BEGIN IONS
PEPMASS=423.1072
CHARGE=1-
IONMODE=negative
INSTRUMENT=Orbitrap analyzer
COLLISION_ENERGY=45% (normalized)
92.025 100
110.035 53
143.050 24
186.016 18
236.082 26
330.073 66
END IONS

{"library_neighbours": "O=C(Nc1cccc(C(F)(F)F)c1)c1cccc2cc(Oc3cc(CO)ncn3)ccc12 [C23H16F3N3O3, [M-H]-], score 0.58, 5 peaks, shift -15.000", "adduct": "[M-H]-", "formula": "C22H15F3N4O2", "fragments": "143.050 C10H7O-, 110.035 C4H4N3O-, 92.025 C4H2N3-", "groups": "amide, benzene ring, pyrimidine, trifluoromethyl", "smiles": "Nc1nccc(Oc2ccc3c(C(=O)Nc4cccc(C(F)(F)F)c4)cccc3c2)n1"}
